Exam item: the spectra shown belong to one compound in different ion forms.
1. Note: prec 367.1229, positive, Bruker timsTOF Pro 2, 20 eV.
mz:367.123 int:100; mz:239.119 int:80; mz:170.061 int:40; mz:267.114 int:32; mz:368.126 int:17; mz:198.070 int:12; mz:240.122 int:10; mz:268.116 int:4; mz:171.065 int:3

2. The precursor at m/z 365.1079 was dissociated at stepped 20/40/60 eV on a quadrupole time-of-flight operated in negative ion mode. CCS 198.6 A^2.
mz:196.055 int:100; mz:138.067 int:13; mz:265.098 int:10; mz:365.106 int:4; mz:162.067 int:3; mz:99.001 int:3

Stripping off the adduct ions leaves 366.1156 from 367.1229 as [M+H]+, 366.1152 from 365.1079 as [M-H]-.
So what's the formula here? C19H18N4O2S. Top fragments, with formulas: from the [M-H]- precursor, 265.098 C16H13N2O2-; 196.055 C8H10N3OS-. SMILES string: O=C(Nc1nccs1)C1CCCN1C(=O)Cc1cnc2ccccc2c1.
